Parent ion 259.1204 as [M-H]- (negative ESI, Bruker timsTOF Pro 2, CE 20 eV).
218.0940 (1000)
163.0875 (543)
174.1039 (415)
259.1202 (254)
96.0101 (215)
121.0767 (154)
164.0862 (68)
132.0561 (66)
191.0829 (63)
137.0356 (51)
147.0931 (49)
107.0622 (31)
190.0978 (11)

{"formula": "C13H16N4O2", "fragments": "218.0940 C11H12N3O2-, 163.0875 C9H11N2O-, 137.0356 C6H5N2O2-, 132.0561 C7H6N3-, 121.0767 C7H9N2-, 107.0622 C6H7N2-", "groups": "amide; pyrazole", "smiles": "n1c(C(=O)NCc2cc(C)no2)cc(C2CC2)n1C"}
